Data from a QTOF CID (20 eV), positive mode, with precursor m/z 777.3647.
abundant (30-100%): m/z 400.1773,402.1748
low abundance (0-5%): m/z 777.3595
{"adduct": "[2M+Na]+", "formula": "C20H28ClN3O2"}
